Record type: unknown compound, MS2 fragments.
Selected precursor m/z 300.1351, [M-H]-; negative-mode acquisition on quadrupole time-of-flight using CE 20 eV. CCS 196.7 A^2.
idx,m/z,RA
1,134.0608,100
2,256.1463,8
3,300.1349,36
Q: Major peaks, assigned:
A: 256.1463 C15H18N3O-; 134.0608 C8H8NO-
Q: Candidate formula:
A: C16H19N3O3
Q: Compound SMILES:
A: Cc1ccc(C(=O)NCc2c(C)nn(C)c2C)cc1C(=O)O
